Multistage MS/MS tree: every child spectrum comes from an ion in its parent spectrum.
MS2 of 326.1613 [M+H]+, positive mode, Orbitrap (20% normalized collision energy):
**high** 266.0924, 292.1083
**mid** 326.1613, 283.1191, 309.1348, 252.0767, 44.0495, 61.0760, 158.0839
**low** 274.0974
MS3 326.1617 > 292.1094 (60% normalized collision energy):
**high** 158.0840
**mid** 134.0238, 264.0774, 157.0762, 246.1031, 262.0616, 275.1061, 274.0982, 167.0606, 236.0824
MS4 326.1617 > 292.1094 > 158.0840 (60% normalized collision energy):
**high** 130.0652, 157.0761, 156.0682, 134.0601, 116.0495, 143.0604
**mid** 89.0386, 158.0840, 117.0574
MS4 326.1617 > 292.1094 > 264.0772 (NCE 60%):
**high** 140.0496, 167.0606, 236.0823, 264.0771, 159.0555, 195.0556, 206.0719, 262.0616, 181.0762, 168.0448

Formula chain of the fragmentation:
C17H20N5O2+ -(H6N2)-> C17H14N3O2+ -(C7H4NO2)-> C10H10N2+
C17H20N5O2+ -(H6N2)-> C17H14N3O2+ -(C2H4)-> C15H10N3O2+
Proposed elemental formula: C17H19N5O2
Name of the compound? Pixantrone
SMILES: NCCNc1ccc(NCCN)c2c1C(=O)c1ccncc1C2=O
